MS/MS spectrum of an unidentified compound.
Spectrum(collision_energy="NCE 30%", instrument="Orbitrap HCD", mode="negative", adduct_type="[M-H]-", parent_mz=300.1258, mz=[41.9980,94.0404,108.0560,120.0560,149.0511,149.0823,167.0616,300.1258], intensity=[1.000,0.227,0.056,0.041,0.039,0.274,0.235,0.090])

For [M-H]- the neutral molecule weighs 300.1258 + 1.0073 = 301.1331.
16 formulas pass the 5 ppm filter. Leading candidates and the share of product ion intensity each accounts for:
C14H20FNO5 +1.7 ppm, 53%
C11H21F2NO6 -2.1 ppm, 53%
C15H16FN5O -2.7 ppm, 100%
C10H19N7O2S +3.3 ppm, 85%
Best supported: C15H16FN5O, mass error -2.7 ppm, RDBE 10.
Going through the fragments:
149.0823 C7H9N4-, loss of C8H6FNO
149.0511 C8H6FN2-, loss of C7H9N3O
120.0560 C6H6N3-, loss of C9H9FN2O
108.0560 C5H6N3-, loss of C10H9FN2O
94.0404 C4H4N3-, loss of C11H11FN2O
41.9980 CNO-, loss of C14H15FN4; cyanate
Our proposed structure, O=C(NCc1ccc(F)cc1)NC1CN(c2cnccn2)C1, matches the formula C15H16FN5O.
